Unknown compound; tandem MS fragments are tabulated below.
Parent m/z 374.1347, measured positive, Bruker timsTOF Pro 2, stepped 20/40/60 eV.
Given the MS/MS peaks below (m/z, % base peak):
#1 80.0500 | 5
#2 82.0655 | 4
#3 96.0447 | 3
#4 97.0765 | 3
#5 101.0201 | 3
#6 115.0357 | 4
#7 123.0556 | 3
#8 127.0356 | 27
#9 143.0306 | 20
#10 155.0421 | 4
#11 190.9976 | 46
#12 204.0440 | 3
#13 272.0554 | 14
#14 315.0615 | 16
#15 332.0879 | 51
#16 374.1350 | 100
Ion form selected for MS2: [M+H]+. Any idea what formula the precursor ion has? C16H22F2N3O3S+. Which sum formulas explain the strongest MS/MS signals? 332.0879 C13H16F2N3O3S+, 315.0615 C13H13F2N2O3S+, 272.0554 C12H12F2NO2S+, 190.9976 C7H5F2O2S+, 127.0356 C7H5F2+, 115.0357 C6H5F2+, 82.0655 C5H8N+, 80.0500 C5H6N+. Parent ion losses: C3H6 (propene) to 332.0879. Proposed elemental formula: C16H21F2N3O3S. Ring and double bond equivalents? 7. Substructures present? sulfonamide, urea, benzene ring, piperidine, aryl fluoride. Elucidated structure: Cc1cc(S(=O)(=O)N2CCC3C(C2)NC(=O)N3C(C)C)c(F)cc1F.
